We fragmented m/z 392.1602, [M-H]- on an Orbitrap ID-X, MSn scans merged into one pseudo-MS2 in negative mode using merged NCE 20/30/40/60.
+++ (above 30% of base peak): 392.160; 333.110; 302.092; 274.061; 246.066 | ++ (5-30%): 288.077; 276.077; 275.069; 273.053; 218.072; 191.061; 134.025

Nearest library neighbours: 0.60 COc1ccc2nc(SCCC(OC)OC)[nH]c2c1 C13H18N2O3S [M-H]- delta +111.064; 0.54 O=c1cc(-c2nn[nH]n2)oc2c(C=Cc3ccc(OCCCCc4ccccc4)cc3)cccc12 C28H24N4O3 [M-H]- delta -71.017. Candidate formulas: C15H20FN9O3 (+0.4 ppm), C14H30ClF2N3O3S (+2.6 ppm), C22H23N3O4 (-3.5 ppm), C12H27ClF3N7S (-3.7 ppm), C19H33Cl2NOS (+3.8 ppm); 52 CHNOPSFCl formulas within 5 ppm. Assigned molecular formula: C22H23N3O4. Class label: Organoheterocyclic compounds > Diazanaphthalenes > Benzodiazines. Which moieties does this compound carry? methoxy, aniline nitrogen, benzene ring, pyrimidine, alkyne. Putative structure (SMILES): c1(OCCOC)cc2ncnc(Nc3cccc(C#C)c3)c2cc1OCCOC. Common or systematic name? Erlotinib.
